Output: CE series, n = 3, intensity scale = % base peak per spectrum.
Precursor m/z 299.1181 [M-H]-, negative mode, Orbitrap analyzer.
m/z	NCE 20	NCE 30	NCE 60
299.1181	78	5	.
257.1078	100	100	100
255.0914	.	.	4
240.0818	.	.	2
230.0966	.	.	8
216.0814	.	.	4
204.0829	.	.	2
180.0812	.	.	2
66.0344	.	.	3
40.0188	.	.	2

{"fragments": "257.1078 C18H13N2-", "formula": "C20H16N2O", "class": "Carbazoles", "smiles": "c1cccc2[nH]c3c(-c4ccccc4NC(C)=O)cccc3c12", "name": "GeA-69"}
